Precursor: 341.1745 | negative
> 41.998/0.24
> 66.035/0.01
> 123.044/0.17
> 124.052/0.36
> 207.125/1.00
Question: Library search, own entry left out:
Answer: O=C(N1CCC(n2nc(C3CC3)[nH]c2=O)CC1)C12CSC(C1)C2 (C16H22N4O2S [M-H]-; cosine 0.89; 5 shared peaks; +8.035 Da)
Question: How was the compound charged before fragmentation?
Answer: [M-H]-
Question: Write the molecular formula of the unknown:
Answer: C17H22N6O2
Question: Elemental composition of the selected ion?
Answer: C17H21N6O2-
Question: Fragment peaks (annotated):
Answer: 207.125 C10H15N4O-; 124.052 C5H6N3O-; 123.044 C5H5N3O-; 41.998 CNO-
Question: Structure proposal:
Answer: O=C(NCc1ccncc1)N1CCC(n2nc(C3CC3)[nH]c2=O)CC1
Question: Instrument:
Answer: Orbitrap ID-X, MSn scans merged into one pseudo-MS2
Question: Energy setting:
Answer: stepped or merged NCE 15/20/40/60
